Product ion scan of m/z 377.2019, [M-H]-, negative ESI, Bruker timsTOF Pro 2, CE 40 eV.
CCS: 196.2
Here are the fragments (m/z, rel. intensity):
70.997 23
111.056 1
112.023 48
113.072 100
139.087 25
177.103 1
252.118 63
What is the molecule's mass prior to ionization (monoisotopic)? 378.2089
Report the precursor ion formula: C19H29N4O2S-
Assigned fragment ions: 252.118 C12H18N3OS-, 113.072 C5H9N2O-, 112.023 C5H6NS-
Label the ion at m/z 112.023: C5H6NS-
Which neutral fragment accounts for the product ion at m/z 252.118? C7H11NO
What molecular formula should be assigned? C19H30N4O2S
Compute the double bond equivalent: 7
What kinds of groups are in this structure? amide; urea; pyrrolidine; thiazole
2D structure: Cc1nc(C)c(C(C)NC(=O)C2CCCN2C(=O)NC2CCCCC2)s1
